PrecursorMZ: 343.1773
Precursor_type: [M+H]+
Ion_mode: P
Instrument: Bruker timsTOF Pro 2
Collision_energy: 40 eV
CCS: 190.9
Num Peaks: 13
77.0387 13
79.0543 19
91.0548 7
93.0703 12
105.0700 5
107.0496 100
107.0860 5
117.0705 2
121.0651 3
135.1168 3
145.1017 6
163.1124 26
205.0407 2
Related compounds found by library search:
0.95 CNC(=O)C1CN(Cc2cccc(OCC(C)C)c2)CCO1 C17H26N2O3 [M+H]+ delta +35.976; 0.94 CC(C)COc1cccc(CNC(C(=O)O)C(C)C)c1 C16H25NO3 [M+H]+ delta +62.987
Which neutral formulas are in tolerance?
C18H22N4O3 (+2.4 ppm), C16H19FN8 (-4.8 ppm), C13H31ClN4S2 (+6.3 ppm), C23H22N2O (-9.3 ppm); 46 CHNOPSFCl formulas within 10 ppm
From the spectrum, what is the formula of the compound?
C18H22N4O3
Precursor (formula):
C18H23N4O3+
What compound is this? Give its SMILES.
CC(C)COc1cccc(Cn2cnc3c2c(=O)n(C)c(=O)n3C)c1
